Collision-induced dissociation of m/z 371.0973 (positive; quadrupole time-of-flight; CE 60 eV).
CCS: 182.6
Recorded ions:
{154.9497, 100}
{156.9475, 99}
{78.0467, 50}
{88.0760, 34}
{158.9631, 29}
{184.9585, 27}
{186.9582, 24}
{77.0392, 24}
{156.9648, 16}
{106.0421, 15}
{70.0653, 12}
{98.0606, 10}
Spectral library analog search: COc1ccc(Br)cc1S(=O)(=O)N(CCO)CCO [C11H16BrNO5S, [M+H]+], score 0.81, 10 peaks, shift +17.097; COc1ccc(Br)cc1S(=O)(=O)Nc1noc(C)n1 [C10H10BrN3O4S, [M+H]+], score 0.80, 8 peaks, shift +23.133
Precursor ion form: [M+H]+
Write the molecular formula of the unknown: C16H23BrN2O3
Write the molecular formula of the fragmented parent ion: C16H24BrN2O3+
Q: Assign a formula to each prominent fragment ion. 184.9585 C7H6BrO+, 154.9497 C6H4Br+, 88.0760 C4H10NO+, 78.0467 C6H6+, 77.0392 C6H5+
Which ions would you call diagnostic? 77.0392 = phenyl
Any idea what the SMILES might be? CC(C)(CNC(=O)COc1ccc(Br)cc1)N1CCOCC1
